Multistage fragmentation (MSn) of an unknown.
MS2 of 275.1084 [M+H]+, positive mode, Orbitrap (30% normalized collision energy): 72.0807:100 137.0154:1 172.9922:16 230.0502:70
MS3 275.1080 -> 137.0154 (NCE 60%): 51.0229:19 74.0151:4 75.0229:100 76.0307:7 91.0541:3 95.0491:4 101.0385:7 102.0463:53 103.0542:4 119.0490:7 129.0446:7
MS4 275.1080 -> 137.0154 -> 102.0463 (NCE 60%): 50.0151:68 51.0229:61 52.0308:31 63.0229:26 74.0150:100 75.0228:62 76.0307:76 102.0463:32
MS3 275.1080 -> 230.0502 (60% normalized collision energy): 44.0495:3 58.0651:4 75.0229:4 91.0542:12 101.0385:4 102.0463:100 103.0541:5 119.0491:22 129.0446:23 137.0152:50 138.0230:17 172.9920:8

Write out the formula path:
C13H21Cl2N2+ -(C5H15ClN2)-> C8H6Cl+ -(Cl)-> C8H6+
C13H21Cl2N2+ -(C2H7N)-> C11H14Cl2N+
Predicted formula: C13H20Cl2N2
Is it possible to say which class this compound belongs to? Benzenoids > Benzene and substituted derivatives > Phenethylamines
Annotation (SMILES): c1cc(Cl)c(Cl)cc1CCN(C)CCN(C)C
